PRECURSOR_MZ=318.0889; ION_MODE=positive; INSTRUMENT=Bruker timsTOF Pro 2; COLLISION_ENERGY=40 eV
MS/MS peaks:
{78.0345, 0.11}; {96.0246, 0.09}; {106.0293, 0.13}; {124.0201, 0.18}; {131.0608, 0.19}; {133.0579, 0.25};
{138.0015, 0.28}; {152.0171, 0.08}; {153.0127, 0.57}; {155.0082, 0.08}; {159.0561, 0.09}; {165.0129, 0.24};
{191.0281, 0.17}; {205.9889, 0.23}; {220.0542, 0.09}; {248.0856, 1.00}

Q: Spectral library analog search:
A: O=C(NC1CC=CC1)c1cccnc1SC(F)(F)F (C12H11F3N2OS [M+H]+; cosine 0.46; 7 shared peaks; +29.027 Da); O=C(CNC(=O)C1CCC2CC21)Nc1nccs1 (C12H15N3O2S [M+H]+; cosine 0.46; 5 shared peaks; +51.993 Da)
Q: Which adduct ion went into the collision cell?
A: [M+H]+
Q: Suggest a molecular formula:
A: C13H14F3N3OS
Q: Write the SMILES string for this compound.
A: CCN(CC(C)C#N)C(=O)c1cccnc1SC(F)(F)F
